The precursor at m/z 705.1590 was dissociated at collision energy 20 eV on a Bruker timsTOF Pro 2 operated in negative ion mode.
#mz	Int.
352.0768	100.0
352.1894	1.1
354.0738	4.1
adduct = [2M-H]-
formula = C18H15N3O3S
